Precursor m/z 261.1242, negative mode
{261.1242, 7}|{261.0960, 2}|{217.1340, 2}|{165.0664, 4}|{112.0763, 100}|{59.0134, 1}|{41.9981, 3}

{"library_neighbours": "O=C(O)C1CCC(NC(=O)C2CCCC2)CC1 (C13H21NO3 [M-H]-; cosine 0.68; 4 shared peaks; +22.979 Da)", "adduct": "[M-H]-", "formula": "C14H18N2O3", "fragments": "165.0664 C8H9N2O2-; 112.0763 C6H10NO-", "smiles": "O=C(O)CC(NC(=O)C1CCCC1)c1ccccn1", "instrument": "Orbitrap ID-X", "collision_energy": "NCE 30%"}
